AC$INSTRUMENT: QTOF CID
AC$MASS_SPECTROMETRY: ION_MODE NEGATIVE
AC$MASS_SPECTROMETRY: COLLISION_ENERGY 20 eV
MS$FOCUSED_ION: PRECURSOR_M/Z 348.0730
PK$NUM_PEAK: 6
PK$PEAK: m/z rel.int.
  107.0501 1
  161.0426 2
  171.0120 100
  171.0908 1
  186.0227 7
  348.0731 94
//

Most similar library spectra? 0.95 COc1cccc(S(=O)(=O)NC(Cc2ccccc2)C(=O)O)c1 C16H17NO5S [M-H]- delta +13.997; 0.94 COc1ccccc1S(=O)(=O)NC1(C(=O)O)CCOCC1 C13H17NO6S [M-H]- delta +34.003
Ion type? [M-H]-
State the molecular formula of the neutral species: C14H17F2NO5S
Annotate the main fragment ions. 186.0227 C7H8NO3S-; 171.0120 C7H7O3S-
Which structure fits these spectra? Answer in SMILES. COc1ccc(S(=O)(=O)NC2(C(=O)O)CCC(F)(F)CC2)cc1
